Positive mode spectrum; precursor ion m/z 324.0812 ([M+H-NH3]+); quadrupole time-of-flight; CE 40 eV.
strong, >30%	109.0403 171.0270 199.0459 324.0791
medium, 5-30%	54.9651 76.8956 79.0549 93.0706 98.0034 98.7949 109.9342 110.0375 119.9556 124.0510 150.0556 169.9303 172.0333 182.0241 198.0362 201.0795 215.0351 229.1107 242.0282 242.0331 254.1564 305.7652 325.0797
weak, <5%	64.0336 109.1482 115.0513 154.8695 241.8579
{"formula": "C17H16N4O2S", "name": "N-(3-carbamoyl-5-methyl-4-phenylthiophen-2-yl)-1-methyl-1H-pyrazole-5-carboxamide", "smiles": "Cc1sc(NC(=O)c2ccnn2C)c(C(N)=O)c1-c1ccccc1"}
